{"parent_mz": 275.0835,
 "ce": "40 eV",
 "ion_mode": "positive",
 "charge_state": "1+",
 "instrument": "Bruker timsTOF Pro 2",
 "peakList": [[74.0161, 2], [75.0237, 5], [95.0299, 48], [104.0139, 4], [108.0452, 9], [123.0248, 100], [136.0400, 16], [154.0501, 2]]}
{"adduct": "[M+H]+", "neutral_mass": "274.0754", "candidate_formulas": "C11H12F2N2O4 (-1.1 ppm), C14H11FN2O3 (+3.1 ppm), C14H14N2O2S (-5.0 ppm), C22H10 (-7.4 ppm), C9H20ClO5P (+9.3 ppm); 42 CHNOPSFCl formulas within 10 ppm", "formula": "C14H11FN2O3", "rdbe": "10", "groups": "ester, amide, methoxy, benzene ring, pyridine, aryl fluoride", "smiles": "O(C)C(=O)c1ccnc(NC(=O)c2ccc(F)cc2)c1"}
